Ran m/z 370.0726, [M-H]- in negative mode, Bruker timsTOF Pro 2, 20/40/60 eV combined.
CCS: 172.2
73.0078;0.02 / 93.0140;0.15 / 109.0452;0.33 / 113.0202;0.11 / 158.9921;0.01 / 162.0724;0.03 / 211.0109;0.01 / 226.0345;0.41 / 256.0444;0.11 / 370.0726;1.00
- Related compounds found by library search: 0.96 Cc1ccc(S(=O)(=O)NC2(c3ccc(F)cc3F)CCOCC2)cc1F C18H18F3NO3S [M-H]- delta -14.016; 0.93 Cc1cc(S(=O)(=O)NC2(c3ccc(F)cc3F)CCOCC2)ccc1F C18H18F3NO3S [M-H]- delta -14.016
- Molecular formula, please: C17H16F3NO3S
- Peak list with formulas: 256.0444 C11H11FNO3S-; 226.0345 C10H9FNO2S-; 162.0724 C10H9FN-; 113.0202 C6H3F2-; 93.0140 C6H2F-
- If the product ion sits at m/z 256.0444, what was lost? C6H4F2
- Identify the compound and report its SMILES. O=S(=O)(NC1(c2ccc(F)cc2F)CCOCC1)c1cccc(F)c1
- What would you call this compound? N-[4-(2,4-difluorophenyl)oxan-4-yl]-3-fluorobenzene-1-sulfonamide
